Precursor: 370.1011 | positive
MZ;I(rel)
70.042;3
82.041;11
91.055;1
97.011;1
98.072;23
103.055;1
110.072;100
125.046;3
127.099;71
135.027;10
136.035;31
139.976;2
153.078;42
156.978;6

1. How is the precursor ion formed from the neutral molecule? [M+H]+
2. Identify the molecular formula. C14H19N5O3S2
3. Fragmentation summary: 153.078 C6H9N4O+; 127.099 C5H11N4+; 110.072 C5H8N3+
4. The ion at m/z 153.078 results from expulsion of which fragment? C8H11NO2S2
5. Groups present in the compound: sulfone, urea, thiophene
6. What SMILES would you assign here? CCn1ncnc1CNC(=O)NC1CC(C)S(=O)(=O)c2sccc21
7. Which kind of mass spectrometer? Bruker timsTOF Pro 2
8. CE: 40 eV
9. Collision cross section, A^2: 178.1
